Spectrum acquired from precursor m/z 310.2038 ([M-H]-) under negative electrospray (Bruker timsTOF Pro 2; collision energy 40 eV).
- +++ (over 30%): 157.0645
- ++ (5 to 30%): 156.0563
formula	C18H25N5
precursor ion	C18H24N5-
fragments	157.0645 C9H7N3-, 156.0563 C9H6N3-
groups	secondary amine; tertiary amine; pyridine; piperidine; imidazole
smiles	c1(C(NC2CC(N3CCCCC3)C2)c2cccnc2)ncc[nH]1
